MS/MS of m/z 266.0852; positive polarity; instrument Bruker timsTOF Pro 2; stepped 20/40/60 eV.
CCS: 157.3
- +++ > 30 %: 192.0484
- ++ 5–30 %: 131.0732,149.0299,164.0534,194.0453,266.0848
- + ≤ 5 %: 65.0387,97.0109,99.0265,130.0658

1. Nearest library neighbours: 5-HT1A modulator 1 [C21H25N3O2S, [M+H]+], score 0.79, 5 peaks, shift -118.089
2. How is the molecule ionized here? [M+H]+
3. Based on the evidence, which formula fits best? C13H15NO3S
4. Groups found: ester, furan, thiazole
5. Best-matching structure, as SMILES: CCOC(=O)C(C)(C)c1csc(-c2ccco2)n1
